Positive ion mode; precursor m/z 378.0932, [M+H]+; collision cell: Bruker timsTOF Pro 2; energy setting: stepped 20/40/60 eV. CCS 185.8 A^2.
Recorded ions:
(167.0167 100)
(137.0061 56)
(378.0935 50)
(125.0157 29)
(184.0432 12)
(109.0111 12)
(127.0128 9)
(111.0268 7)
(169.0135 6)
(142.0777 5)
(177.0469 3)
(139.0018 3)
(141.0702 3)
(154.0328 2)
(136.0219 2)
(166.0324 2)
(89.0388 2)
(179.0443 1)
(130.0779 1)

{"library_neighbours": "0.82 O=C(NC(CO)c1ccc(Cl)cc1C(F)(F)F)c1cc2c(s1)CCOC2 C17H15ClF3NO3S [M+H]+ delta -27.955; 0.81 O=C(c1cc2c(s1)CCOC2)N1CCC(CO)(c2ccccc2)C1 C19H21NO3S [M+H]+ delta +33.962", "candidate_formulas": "C10H13F6N7S (+0.5 ppm), C19H20ClNO3S (+1.8 ppm), C20H12F5NO (+5.4 ppm), C19H17ClFNO4 (+7.7 ppm); 137 CHNOPSFCl formulas within 10 ppm", "formula": "C19H20ClNO3S", "fragments": "167.0167 C8H7O2S+, 137.0061 C7H5OS+, 125.0157 C7H6Cl+", "diagnostic_ions": "125.0157 = chlorobenzyl", "smiles": "c12sc(C(=O)NC3(Cc4ccc(Cl)cc4)CCOC3)cc1COCC2"}
